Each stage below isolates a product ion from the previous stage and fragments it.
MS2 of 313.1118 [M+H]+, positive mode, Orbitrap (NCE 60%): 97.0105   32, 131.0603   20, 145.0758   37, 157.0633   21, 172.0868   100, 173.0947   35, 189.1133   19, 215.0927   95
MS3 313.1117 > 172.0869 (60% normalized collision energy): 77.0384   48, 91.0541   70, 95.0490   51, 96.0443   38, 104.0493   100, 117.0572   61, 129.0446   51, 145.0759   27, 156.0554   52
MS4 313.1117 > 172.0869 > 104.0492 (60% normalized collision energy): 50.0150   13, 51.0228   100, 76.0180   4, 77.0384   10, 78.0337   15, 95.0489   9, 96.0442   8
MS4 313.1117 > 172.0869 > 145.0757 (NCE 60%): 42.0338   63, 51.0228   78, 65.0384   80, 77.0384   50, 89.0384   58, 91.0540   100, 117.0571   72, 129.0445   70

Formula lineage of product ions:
C16H17N4OS+ -(C6H7NOS)-> C10H10N3+ -(CHN)-> C9H9N2+
formula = C16H16N4OS
smiles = Cn1cc(-c2cncc(CNC(=O)Cc3ccsc3)c2)cn1
